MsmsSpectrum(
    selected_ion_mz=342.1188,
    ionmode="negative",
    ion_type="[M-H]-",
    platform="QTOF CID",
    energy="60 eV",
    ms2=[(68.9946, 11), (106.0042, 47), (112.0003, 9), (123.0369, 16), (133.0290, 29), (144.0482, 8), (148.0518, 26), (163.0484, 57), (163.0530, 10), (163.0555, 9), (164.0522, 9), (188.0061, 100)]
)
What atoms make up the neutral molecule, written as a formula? C14H16F3N5O2
Can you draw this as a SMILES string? CCn1cc(C(=O)NC2CC(O)C2n2cccn2)c(C(F)(F)F)n1
